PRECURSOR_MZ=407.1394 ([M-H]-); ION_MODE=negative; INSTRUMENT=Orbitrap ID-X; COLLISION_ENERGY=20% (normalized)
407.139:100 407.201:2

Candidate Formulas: C18H24N4O5S (-0.2 ppm), C22H24F3O2P (+0.2 ppm), C11H21FN10O4S (+3.6 ppm), C20H26Cl2N4O (-4.1 ppm), C10H23ClF2N8O5 (+4.6 ppm); 85 CHNOPSFCl formulas within 5 ppm
Formula: C18H24N4O5S
